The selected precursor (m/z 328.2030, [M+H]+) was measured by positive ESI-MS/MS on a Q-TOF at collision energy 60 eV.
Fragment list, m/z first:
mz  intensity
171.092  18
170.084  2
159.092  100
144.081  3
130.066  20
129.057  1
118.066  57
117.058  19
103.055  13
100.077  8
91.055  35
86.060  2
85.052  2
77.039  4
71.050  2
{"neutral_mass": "327.1947", "formula": "C19H25N3O2", "rdbe": "9", "groups": "tertiary amine, benzene ring, morpholine, imidazole", "smiles": "Cc1ncc(CN2CCOC(C3CCCO3)C2)n1-c1ccccc1"}
